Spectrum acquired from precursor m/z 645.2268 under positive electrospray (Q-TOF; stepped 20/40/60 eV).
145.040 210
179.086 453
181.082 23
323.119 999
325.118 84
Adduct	[2M+H]+
Neutral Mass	322.1100
Formula	C14H18N4O3S
Rdbe	8
Smiles	CS(=O)(=O)N1CCCN(C(=O)c2n[nH]c3ccccc23)CC1
